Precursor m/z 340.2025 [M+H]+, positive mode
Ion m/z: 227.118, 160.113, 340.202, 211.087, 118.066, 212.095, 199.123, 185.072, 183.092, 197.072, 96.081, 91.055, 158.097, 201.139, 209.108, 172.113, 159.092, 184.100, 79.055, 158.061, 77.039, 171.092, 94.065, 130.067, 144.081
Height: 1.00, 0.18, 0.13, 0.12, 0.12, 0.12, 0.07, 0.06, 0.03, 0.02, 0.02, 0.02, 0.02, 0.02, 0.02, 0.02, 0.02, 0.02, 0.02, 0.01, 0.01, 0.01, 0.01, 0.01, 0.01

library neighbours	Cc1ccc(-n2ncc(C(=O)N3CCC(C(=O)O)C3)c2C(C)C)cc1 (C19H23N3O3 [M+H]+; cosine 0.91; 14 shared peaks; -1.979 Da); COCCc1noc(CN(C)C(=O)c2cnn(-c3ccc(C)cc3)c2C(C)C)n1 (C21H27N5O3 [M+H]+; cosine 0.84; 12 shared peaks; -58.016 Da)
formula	C20H25N3O2
fragments	227.118 C14H15N2O+; 212.095 C13H12N2O+; 211.087 C13H11N2O+
groups	amide, alcohol, benzene ring, pyrrolidine, pyrazole
smiles	Cc1ccc(-n2ncc(C(=O)N3CC(O)C4(CC4)C3)c2C(C)C)cc1
instrument	Bruker timsTOF Pro 2
collision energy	40 eV
ccs	187.9
